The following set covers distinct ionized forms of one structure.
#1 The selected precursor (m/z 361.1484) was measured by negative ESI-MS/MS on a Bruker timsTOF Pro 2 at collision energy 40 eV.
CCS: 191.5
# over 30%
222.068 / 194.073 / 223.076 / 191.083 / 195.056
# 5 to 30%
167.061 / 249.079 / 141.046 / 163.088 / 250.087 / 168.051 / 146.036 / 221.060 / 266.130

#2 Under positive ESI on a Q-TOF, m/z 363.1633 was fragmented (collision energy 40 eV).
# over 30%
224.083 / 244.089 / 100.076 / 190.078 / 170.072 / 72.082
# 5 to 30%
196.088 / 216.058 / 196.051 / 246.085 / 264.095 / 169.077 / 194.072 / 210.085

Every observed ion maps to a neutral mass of 362.1557 from 361.1484 as [M-H]-; 362.1560 from 363.1633 as [M+H]+.
Which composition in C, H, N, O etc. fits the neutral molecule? C18H20F2N4O2. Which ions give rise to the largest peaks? from the [M+H]+ precursor, 264.095 C13H12F2N3O+, 246.085 C13H10F2N3+, 190.078 C10H9FN3+, 100.076 C5H10NO+, 72.082 C4H10N+. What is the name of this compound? N-[5-(difluoromethyl)-1-phenyl-1H-pyrazol-4-yl]-1-(oxolan-3-yl)azetidine-3-carboxamide. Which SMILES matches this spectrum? O=C(Nc1cnn(-c2ccccc2)c1C(F)F)C1CN(C2CCOC2)C1.
